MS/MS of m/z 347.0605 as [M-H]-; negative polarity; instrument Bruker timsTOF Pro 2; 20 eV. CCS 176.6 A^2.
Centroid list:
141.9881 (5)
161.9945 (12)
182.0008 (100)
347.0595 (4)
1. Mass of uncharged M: 348.0668
2. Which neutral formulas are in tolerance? C13H12F4N4OS (+2.8 ppm), C9H20N2O8S2 (+4.8 ppm), C11H12F3N6O2P (-9.7 ppm); 115 CHNOPSFCl formulas within 10 ppm
3. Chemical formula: C13H12F4N4OS
4. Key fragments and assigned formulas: 182.0008 C4H3F3N3S-; 161.9945 C4H2F2N3S-; 141.9881 C4HFN3S-
5. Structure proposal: O=C(CCSc1nncn1CC(F)(F)F)Nc1cccc(F)c1
